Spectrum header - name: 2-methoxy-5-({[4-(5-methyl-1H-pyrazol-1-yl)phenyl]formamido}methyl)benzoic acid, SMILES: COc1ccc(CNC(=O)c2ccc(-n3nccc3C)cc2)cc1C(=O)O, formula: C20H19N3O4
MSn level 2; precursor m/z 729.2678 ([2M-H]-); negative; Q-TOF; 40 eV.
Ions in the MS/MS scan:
HIGH: [279.1145]
MID: [200.0829 [C11H10N3O-]; 249.1046; 320.1420 [C19H18N3O2-]; 364.1298 [C20H18N3O4-]]
LOW: [119.0511 [C8H7O-]]
